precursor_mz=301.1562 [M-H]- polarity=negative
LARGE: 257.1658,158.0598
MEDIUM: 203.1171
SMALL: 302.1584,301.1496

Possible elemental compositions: C17H22N2O3 (+1.4 ppm), C12H23ClN6O (+4.3 ppm), C10H19FN8O2 (+6.5 ppm); 21 CHNOPSFCl formulas within 10 ppm
What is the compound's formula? C17H22N2O3
What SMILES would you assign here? Cc1ccc(N2CCCC2)c(C(=O)N2CCC(C(=O)O)C2)c1
Which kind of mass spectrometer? Bruker timsTOF Pro 2
Collision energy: 40 eV
CCS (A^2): 174.7
